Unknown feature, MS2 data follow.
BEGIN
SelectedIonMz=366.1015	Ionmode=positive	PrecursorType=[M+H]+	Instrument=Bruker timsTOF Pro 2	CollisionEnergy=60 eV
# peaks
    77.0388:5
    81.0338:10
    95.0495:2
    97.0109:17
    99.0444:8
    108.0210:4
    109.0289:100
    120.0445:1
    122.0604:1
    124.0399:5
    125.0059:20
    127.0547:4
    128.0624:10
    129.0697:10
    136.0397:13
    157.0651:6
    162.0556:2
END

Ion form [M+H]+; neutral M computed as 366.1015 - 1.0073 = 365.0942.
My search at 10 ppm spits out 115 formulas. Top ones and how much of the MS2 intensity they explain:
C18H15N5O2S -1.2 ppm, 100%
C12H14F3N5O5 -1.3 ppm, 100%
C15H13F2N5O4 +1.8 ppm, 100%
C13H15F4N5OS +2.4 ppm, 100%
C17H19NO6S +2.5 ppm, 100%
No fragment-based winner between C17H19NO6S and C18H15N5O2S; C17H19NO6S is assigned (+2.5 ppm, RDBE 9).
How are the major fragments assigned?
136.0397 C7H6NO2+, loss of C10H14O4S
125.0059 C6H5OS+, loss of C11H15NO5
124.0399 C6H6NO2+, loss of C11H14O4S
109.0289 C6H5O2+, loss of C11H15NO4S
99.0444 C5H7O2+, loss of C12H13NO4S
97.0109 C5H5S+, loss of C12H15NO6
81.0338 C5H5O+, loss of C12H15NO5S
Annotated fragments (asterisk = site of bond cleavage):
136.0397 *CNC(=O)c1occc1C*
109.0289 *Cc1ccoc1C(*)=O
99.0444 *CC1COCCO1
81.0338 *Cc1ccoc1*
Conclusion: 3-[(benzenesulfonyl)methyl]-N-[(1,4-dioxan-2-yl)methyl]furan-2-carboxamide, C17H19NO6S, O=C(NCC1COCCO1)c1occc1CS(=O)(=O)c1ccccc1.
